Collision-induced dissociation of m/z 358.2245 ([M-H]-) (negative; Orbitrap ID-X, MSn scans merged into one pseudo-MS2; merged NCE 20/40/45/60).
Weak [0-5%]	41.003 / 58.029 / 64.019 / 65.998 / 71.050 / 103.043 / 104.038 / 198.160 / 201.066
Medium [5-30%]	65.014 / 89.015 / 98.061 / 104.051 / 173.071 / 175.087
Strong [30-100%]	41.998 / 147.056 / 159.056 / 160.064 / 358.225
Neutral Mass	359.2321
Diagnostic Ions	41.998 = cyanate
Formula	C19H29N5O2
Smiles	Cc1[nH]c(=O)c(C#N)c(C)c1CCC(=O)NCC(C)N1CCN(C)CC1
